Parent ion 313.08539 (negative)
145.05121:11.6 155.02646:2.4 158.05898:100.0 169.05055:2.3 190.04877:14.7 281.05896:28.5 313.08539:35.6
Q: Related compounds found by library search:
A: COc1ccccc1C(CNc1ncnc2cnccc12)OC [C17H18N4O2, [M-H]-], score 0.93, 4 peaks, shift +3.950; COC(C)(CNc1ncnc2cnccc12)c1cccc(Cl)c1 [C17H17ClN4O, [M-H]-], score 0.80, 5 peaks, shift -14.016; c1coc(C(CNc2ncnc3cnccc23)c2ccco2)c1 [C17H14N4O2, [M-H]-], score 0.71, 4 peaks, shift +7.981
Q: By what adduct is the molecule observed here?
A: [M-H]-
Q: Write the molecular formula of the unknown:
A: C16H15ClN4O
Q: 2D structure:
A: COC(CNc1ncnc2ncccc12)c1ccccc1Cl
Q: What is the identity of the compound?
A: N-[2-(2-Chlorophenyl)-2-methoxyethyl]pyrido[2,3-d]pyrimidin-4-amine
Q: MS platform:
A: Orbitrap ID-X
Q: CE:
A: NCE 30%
